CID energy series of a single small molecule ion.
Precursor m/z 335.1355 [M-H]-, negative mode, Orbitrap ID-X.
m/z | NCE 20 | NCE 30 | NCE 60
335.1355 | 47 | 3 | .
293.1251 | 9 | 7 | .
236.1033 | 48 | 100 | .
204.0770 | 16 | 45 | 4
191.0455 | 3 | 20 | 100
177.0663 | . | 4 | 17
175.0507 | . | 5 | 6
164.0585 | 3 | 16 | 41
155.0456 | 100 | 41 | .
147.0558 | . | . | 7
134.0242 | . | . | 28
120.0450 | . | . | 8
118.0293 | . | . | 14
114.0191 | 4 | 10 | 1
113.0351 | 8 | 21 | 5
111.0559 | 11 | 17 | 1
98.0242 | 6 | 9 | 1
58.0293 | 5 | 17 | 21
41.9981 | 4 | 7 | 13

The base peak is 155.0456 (C6H7N2O3-) when the collision energy is low and 191.0455 (C9H7N2O3-) when it is high.
Question: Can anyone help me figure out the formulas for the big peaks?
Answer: 236.1033 C11H14N3O3-, 204.0770 C10H10N3O2-, 191.0455 C9H7N2O3-, 177.0663 C9H9N2O2-, 164.0585 C8H8N2O2-, 155.0456 C6H7N2O3-, 118.0293 C7H4NO-, 113.0351 C4H5N2O2-
Question: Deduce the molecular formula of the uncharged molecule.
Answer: C15H20N4O5
Question: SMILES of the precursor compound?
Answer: N(C)C(=O)c1ccc(OC)c(NC(=O)CNC(=O)CNC(C)=O)c1
